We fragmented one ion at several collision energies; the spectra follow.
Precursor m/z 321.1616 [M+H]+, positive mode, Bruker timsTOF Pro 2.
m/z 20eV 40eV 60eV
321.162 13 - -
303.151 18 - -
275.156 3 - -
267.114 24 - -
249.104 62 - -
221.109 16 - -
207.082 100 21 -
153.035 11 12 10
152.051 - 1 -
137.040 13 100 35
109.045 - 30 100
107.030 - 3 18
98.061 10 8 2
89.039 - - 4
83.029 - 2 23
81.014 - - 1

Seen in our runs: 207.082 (C12H12FO2+) tops the low-energy scan, 109.045 (C7H6F+) tops the high-energy scan.
Question: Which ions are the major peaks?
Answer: 303.151 C17H20FN2O2+, 267.114 C13H16FN2O3+, 249.104 C13H14FN2O2+, 221.109 C12H14FN2O+, 207.082 C12H12FO2+, 153.035 C8H6FO2+, 137.040 C8H6FO+, 109.045 C7H6F+
Question: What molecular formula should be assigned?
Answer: C17H21FN2O3
Question: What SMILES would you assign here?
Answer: CN1CCC(NC(=O)c2ccc(F)c(COCC3CC3)c2)C1=O
